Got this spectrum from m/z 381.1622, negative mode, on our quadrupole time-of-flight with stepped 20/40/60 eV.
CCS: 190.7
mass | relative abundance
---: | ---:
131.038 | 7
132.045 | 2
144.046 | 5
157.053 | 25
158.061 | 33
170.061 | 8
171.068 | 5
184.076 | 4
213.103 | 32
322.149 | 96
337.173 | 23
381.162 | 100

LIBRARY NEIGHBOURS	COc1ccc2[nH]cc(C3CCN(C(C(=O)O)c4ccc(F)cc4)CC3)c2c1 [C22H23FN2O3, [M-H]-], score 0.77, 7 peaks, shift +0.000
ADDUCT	[M-H]-
CANDIDATE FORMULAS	C22H23FN2O3 (+0.5 ppm), C16H24FN6O2P (+3.2 ppm), C16H30O8S (+8.7 ppm); 91 CHNOPSFCl formulas within 10 ppm
FORMULA	C22H23FN2O3
FRAGMENTS	213.103 C13H13N2O-; 158.061 C10H8NO-; 157.053 C10H7NO-
SMILES	COc1ccc2[nH]cc(C3CCN(Cc4ccc(C(=O)O)cc4F)CC3)c2c1
